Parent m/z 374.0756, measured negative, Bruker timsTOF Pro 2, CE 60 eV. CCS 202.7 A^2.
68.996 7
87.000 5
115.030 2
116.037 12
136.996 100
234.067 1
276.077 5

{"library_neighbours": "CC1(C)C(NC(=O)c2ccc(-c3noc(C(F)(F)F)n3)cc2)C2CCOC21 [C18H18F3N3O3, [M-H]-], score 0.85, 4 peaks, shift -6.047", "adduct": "[M-H]-", "candidate_formulas": "C18H12F3N3O3 (-0.5 ppm), C15H14ClN7O3 (-4.8 ppm), C16H17F3NO4P (-4.9 ppm), C12H20ClF6NOS (-7.9 ppm), C13H19ClN5O4P (-9.2 ppm); 138 CHNOPSFCl formulas within 10 ppm", "formula": "C18H12F3N3O3", "fragments": "276.077 C16H10N3O2-, 136.996 C3F3N2O-, 68.996 CF3-", "groups": "amide; benzene ring; trifluoromethyl", "name": "N-(2,3-dihydro-1-benzofuran-5-yl)-4-[5-(trifluoromethyl)-1,2,4-oxadiazol-3-yl]benzamide", "smiles": "O=C(Nc1ccc2c(c1)CCO2)c1ccc(-c2noc(C(F)(F)F)n2)cc1"}
